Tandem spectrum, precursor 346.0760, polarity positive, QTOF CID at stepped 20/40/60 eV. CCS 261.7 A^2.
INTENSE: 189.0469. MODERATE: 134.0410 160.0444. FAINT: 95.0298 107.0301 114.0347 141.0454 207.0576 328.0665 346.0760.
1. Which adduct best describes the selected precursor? [M+H]+
2. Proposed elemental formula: C17H13ClFN3O2
3. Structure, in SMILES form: COc1ccc(Cl)c(NC(=O)c2ccn(-c3cccc(F)c3)n2)c1
